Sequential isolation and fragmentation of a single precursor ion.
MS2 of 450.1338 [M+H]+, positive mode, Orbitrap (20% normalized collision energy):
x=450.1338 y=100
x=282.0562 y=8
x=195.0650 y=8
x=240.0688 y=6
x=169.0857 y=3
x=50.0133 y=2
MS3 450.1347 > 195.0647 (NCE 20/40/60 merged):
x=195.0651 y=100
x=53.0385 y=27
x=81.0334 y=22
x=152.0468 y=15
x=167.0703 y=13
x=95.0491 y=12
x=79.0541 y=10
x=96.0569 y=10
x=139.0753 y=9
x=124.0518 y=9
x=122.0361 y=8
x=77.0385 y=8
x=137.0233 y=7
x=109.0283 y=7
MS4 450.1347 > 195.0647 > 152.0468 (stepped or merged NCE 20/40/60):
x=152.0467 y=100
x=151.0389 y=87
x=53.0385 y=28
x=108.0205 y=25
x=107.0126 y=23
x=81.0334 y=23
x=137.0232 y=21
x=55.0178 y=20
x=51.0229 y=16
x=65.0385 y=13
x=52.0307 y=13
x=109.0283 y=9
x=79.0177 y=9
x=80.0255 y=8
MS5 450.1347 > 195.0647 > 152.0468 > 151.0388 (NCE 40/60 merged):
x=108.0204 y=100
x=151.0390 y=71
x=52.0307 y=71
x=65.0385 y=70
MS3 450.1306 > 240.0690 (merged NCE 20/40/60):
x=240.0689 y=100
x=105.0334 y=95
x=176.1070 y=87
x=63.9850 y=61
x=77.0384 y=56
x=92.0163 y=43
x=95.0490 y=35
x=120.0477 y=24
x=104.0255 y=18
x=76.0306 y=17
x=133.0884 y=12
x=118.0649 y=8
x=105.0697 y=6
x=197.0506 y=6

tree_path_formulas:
C25H21FNO6+ -(C15H10FNO2)-> C10H11O4+ -(C2H3O)-> C8H8O3+ -(H)-> C8H7O3+
Based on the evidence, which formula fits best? C25H20FNO6
Structure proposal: COc1cc(C(=O)Nc2ccc3oc(-c4ccccc4F)cc(=O)c3c2)cc(OC)c1OC
